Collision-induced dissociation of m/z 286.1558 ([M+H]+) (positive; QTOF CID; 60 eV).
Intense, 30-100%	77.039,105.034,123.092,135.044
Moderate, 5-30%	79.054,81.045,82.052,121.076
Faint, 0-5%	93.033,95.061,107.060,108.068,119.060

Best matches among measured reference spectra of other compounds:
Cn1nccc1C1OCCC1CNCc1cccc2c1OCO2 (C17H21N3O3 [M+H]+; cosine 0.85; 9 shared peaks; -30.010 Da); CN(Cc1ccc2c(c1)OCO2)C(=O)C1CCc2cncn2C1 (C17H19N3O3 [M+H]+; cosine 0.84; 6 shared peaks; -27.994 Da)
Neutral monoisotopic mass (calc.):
285.1477
Which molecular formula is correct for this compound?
C16H19N3O2
Suggested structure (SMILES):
c1cc(CNCC2CCCn3ccnc32)c2c(c1)OCO2
